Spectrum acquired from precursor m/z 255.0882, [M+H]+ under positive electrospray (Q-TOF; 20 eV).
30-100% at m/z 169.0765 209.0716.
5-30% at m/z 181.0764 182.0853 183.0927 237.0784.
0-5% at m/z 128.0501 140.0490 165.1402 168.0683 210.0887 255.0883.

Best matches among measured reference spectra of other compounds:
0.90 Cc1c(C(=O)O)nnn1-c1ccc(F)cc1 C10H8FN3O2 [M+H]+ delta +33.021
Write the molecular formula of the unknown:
C13H10N4O2
Write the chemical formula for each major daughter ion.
237.0784 C13H9N4O+; 128.0501 C9H6N+
Which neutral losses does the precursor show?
H2O (water) to 237.0784
Structural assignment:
Cc1c(C(=O)O)nnn1-c1cccc2ncccc12
